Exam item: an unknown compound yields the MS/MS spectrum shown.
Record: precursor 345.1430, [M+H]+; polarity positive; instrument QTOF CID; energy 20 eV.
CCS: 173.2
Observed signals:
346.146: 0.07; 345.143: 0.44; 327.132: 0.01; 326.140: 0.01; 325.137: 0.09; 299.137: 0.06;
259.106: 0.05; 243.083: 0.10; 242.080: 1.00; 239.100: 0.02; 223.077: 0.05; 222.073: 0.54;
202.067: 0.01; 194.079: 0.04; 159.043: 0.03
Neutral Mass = 344.1348
Formula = C16H19F3N2O3
Rdbe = 7
Smiles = N1(Cc2ccccc2C(F)(F)F)CC(NC(=O)C(C)(C)O)CC1=O
Name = 2-hydroxy-2-methyl-N-(5-oxo-1-{[2-(trifluoromethyl)phenyl]methyl}pyrrolidin-3-yl)propanamide
